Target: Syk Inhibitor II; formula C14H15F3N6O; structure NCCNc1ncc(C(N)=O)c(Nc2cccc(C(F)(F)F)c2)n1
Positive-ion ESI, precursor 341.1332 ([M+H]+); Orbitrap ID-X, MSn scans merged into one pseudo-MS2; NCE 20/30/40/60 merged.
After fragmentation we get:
# m/z;intensità
198.016;17.2
219.037;15.5
239.043;36.7
280.070;16.6
281.065;14.7
307.080;100.0
324.107;55.8
341.133;27.8
